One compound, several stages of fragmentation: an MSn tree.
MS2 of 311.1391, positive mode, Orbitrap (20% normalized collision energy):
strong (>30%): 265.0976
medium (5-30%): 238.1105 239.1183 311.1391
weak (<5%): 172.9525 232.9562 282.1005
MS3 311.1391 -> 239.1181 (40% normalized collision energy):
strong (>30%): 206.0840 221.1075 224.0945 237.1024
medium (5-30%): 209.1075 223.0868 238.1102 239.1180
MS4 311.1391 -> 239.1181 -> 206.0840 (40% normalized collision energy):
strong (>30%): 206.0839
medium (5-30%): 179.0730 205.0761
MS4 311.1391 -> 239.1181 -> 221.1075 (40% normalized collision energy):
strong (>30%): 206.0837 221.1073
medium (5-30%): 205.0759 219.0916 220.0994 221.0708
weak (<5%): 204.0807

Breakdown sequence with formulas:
C18H19N2O3+ -(C3H4O2)-> C15H15N2O+ -(CH5O)-> C14H10N2+
C18H19N2O3+ -(C3H4O2)-> C15H15N2O+ -(H2O)-> C15H13N2+
Question: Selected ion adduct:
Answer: [M+H]+
Question: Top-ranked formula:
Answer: C18H18N2O3
Question: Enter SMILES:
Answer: CCOC(=O)c1c(C)[nH]c(C=C2C(=O)Nc3ccccc32)c1C
Question: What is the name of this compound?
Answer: VEGF Receptor 2 Kinase Inhibitor I
